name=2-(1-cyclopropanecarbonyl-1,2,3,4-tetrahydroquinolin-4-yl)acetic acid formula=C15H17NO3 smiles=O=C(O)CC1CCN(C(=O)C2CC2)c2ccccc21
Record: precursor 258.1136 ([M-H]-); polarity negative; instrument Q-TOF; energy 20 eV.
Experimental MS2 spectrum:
Intense [> 30 %]: 214.124 / 258.114. Moderate [5–30 %]: 83.050 / 142.066 / 144.082 / 186.093 / 196.113. Faint [≤ 5 %]: 109.066 / 128.051 / 130.067 / 146.098 / 160.077.
